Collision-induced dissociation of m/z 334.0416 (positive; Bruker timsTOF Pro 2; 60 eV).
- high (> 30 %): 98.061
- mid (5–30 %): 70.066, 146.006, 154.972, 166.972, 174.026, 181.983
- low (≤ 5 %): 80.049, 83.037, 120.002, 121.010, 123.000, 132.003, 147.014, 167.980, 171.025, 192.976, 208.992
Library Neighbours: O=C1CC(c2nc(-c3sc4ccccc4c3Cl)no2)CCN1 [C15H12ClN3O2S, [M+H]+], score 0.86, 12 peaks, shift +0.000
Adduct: [M+H]+
Candidate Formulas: C23H8ClN (-0.6 ppm), C15H12ClN3O2S (+1.3 ppm), C8H14F2N3O5PS (-5.0 ppm), C11H16N3O3PS2 (-8.2 ppm), C12H13Cl2F4NO (+9.9 ppm); 90 CHNOPSFCl formulas within 10 ppm
Formula: C15H12ClN3O2S
Fragments: 166.972 C8H4ClS+, 98.061 C5H8NO+, 80.049 C5H6N+, 70.066 C4H8N+
Groups: lactam; benzene ring; thiophene; aryl chloride
Smiles: CN1CC(c2nc(-c3sc4ccccc4c3Cl)no2)CC1=O
